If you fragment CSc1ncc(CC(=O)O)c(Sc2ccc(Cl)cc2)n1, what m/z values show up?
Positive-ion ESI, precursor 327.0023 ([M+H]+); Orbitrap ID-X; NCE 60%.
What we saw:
strong (>30%): 54.034 82.029 100.039 155.027 180.987 205.983 246.028 249.025 280.997
medium (5-30%): 55.018 74.006 110.006 142.972 200.040 245.020 251.004
